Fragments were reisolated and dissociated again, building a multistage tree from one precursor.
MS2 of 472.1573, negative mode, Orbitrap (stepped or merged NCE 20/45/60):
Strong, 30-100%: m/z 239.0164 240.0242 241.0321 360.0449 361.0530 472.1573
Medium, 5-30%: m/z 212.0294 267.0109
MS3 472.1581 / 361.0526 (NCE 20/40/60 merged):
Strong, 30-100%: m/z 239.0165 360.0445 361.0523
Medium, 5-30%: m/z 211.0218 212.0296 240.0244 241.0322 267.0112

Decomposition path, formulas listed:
C28H26NO4S-, minus C7H13N gives C21H13O4S-
Q: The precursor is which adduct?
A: [M-H]-
Q: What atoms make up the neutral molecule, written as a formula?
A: C28H27NO4S
Q: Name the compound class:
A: Carbonyl compounds
Q: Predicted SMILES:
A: O=C(c1ccc(OCCN2CCCCC2)cc1)c1c(-c2ccc(O)cc2)sc2cc(O)ccc12
Q: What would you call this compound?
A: raloxifene
